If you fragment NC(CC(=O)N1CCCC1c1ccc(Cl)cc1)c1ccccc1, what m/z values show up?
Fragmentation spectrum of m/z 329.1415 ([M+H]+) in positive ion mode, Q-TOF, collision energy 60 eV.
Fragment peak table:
over 30%	130.078 [C10H10+] 129.070 [C10H9+] 128.063 [C10H8+] 125.016 [C7H6Cl+]
5 to 30%	180.058 [C10H11ClN+] 165.047 [C10H10Cl+] 115.055 [C9H7+] 106.066 [C7H8N+]
CCS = 176.4
